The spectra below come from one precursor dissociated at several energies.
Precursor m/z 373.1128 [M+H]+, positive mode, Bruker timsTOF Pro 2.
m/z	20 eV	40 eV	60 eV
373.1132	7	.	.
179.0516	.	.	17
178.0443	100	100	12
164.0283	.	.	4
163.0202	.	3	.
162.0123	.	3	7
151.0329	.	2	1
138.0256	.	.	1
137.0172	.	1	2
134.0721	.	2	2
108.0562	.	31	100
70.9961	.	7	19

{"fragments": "178.0443 C8H8N3S+", "formula": "C21H16N4OS", "smiles": "c1(-c2nc(COc3ccc(-c4ccc(C#N)cc4)cc3)cs2)cnn(C)c1"}
